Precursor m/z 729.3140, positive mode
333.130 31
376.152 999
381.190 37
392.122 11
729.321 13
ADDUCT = [2M+Na]+
FORMULA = C21H23NO4
PRECURSOR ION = C42H46N2NaO8+
INSTRUMENT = Bruker timsTOF Pro 2
COLLISION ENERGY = 20/40/60 eV combined
CCS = 268.3
